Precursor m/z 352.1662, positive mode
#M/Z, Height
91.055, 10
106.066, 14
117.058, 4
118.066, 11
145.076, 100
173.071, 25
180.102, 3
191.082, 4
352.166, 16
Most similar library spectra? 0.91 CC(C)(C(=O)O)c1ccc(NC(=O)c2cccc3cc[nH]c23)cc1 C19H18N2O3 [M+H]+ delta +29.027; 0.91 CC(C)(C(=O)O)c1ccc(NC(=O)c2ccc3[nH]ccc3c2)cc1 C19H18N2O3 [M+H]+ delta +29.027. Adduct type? [M+H]+. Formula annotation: C20H21N3O3. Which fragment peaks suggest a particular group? 91.055 = benzyl/tropylium. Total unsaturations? 12. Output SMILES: CC(Cc1ccc(NC(=O)Cc2nn(C)c3ccccc23)cc1)C(=O)O. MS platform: Bruker timsTOF Pro 2. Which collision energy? 20/40/60 eV combined. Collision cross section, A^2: 186.5.
